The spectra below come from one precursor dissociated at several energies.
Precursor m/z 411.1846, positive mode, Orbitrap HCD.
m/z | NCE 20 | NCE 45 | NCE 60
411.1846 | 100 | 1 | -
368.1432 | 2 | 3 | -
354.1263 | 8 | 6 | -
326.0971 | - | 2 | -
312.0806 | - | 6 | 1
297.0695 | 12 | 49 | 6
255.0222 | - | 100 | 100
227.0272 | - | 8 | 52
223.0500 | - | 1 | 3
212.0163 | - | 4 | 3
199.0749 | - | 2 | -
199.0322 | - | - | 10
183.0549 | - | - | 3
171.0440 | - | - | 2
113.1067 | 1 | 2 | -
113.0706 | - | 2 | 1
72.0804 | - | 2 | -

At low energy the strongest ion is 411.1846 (C22H27N4O2S+), but at high energy 255.0222 (C13H7N2O2S+) outgrows it.
- What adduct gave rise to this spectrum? [M+H]+
- From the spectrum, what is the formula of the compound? C22H26N4O2S
- 2D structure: CC(C)N1C(=O)c2cccnc2Sc2cc(C(=O)N3CCCN(C)CC3)ccc21
